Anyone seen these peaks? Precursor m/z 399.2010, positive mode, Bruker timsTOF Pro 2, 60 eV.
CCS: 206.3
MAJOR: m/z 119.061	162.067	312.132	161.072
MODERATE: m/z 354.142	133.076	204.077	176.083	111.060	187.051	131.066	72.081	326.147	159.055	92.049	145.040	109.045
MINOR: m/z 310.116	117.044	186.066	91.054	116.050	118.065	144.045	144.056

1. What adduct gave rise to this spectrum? [M+H]+
2. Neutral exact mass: 398.1930
3. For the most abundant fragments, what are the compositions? 354.142 C17H19F3N3O2+, 312.132 C15H17F3N3O+, 204.077 C10H10N3O2+, 187.051 C10H7N2O2+, 162.067 C8H8N3O+, 133.076 C8H9N2+, 119.061 C7H7N2+, 111.060 C7H8F+
4. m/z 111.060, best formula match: C7H8F+
5. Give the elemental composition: C19H25F3N4O2
6. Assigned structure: CN(C)CCn1c(=O)[nH]c2ccc(C(=O)NC3CCC(C(F)(F)F)CC3)cc21
